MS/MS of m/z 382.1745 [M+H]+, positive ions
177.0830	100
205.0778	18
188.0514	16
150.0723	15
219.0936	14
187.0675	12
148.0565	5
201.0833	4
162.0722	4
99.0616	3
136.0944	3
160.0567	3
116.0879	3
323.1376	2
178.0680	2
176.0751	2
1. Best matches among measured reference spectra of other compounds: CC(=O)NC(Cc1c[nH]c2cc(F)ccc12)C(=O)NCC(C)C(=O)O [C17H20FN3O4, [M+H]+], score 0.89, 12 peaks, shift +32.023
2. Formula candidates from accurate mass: C19H22F3N3O2 (+2.1 ppm), C17H27N5OS2 (+4.0 ppm), C11H27ClF3N7S (-4.5 ppm), C21H29ClFNS (-5.5 ppm), C15H18F3N9 (+9.2 ppm); 82 CHNOPSFCl formulas within 10 ppm
3. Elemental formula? C19H22F3N3O2
4. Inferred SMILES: CC(=O)NC(Cc1c[nH]c2cc(F)ccc12)C(=O)NC1CCC(F)(F)CC1
5. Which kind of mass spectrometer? Bruker timsTOF Pro 2
6. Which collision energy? 40 eV
7. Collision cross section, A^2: 186.5
